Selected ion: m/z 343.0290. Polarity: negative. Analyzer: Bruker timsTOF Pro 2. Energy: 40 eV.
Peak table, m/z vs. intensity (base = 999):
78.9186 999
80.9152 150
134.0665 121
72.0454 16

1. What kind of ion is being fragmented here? [M-H]-
2. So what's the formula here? C13H17BrN2O4
3. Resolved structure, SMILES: CNC(=O)CC1(O)CCCN(C(=O)c2coc(Br)c2)C1
4. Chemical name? 2-[1-(5-bromofuran-3-carbonyl)-3-hydroxypiperidin-3-yl]-N-methylacetamide
